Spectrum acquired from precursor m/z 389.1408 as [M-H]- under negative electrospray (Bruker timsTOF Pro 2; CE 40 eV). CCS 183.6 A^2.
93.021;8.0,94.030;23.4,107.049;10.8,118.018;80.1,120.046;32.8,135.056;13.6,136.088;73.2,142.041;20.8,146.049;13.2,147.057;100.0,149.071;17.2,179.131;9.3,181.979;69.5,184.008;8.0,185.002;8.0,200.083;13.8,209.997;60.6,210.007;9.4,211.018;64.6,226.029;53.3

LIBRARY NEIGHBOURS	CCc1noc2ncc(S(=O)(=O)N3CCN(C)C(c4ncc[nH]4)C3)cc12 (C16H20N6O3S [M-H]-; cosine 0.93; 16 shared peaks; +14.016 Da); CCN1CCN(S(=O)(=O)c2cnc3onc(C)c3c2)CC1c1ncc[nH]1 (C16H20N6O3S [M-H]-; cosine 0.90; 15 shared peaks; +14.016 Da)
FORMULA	C17H22N6O3S
FRAGMENTS	226.029 C8H8N3O3S-, 211.018 C8H7N2O3S-, 209.997 C7H4N3O3S-, 179.131 C9H15N4-, 149.071 C8H9N2O-, 147.057 C8H7N2O-, 136.088 C7H10N3-, 135.056 C7H7N2O-
GROUPS	tertiary amine; sulfonamide; pyridine; piperazine; imidazole
SMILES	n1cc(S(=O)(=O)N2CCN(CC)C(c3ncc[nH]3)C2)cc2c(CC)noc12
